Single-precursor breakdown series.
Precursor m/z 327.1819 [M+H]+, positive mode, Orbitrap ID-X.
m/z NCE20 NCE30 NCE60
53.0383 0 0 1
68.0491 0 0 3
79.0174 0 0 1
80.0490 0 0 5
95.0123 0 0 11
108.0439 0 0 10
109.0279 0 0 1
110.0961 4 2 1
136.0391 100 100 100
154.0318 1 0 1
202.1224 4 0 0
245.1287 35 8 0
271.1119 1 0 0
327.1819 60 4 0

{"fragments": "245.1287 C14H17N2O2+, 136.0391 C7H6NO2+", "formula": "C18H22N4O2", "smiles": "COc1ncccc1C(=O)N1C2CCC1CC(n1cc(C)cn1)C2"}
